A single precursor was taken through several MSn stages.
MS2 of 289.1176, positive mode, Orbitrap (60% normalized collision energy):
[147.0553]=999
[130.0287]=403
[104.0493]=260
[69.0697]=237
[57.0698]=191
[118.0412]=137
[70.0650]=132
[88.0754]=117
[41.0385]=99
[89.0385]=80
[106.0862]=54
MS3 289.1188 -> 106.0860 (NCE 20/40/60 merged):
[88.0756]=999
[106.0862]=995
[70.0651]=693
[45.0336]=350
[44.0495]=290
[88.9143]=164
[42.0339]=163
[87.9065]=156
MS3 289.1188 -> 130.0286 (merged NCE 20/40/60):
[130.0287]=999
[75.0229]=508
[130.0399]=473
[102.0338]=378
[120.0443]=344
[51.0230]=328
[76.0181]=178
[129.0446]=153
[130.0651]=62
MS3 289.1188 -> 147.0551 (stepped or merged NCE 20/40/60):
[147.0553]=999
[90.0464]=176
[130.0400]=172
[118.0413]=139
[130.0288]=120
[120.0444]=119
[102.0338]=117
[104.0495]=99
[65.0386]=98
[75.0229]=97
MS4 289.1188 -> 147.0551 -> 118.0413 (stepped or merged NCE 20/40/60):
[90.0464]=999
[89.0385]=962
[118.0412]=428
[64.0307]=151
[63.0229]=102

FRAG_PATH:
C15H17N2O4+ -(C7H13NO3)-> C8H4NO+
C15H17N2O4+ -(C7H10O3)-> C8H7N2O+ -(HN2)-> C8H6O+
- Ion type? [M+H-H2O]+
- What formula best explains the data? C15H18N2O5
- Which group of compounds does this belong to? Benzene and substituted derivatives / Benzoic acids and derivatives
- Deduced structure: O=C(O)CCCCCC(=O)NN=Cc1ccccc1C(=O)O
- So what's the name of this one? IDE1
